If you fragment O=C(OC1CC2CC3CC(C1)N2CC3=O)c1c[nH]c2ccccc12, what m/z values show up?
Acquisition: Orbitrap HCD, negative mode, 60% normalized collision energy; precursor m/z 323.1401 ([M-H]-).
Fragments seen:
<peaks>
41.0028 = 2
43.0185 = 3
116.0502 = 100
136.0764 = 12
142.0294 = 6
144.0451 = 5
160.0400 = 15
162.0919 = 3
180.1028 = 3
</peaks>
